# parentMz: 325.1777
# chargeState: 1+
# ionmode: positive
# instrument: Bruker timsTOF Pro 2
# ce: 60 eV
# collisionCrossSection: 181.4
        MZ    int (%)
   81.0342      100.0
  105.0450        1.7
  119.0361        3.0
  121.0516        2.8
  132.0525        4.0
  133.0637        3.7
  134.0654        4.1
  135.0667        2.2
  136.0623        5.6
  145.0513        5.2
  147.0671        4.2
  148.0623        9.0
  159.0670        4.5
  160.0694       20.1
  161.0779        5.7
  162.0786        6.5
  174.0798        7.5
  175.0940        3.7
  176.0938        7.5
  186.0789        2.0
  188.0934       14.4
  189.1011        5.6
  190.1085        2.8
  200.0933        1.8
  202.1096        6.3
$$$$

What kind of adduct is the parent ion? [M+H]+. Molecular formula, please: C17H20N6O. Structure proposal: c1coc(CN2CCN(c3ncnc4c3ncn4C3CC3)CC2)c1. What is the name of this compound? 9-cyclopropyl-6-{4-[(furan-2-yl)methyl]piperazin-1-yl}-9H-purine.
